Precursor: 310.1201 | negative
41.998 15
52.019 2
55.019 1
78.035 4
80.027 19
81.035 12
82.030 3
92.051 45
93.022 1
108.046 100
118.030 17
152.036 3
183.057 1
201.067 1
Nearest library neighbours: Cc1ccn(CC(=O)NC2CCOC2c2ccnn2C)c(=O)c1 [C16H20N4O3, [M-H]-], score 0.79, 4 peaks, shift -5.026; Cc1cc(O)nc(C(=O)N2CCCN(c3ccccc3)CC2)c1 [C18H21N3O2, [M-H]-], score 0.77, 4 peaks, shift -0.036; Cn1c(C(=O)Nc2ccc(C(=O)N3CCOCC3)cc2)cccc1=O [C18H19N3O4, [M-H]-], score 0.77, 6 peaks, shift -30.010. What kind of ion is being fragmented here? [M-H]-. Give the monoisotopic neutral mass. 311.1270. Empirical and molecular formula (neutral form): C17H17N3O3. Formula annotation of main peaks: 118.030 C7H4NO-, 108.046 C6H6NO-, 92.051 C6H6N-, 78.035 C5H4N-, 41.998 CNO-. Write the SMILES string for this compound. Cn1c(C(=O)Nc2ccc(C(=O)NC3CC3)cc2)cccc1=O. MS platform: Orbitrap ID-X. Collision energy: 60% (normalized).
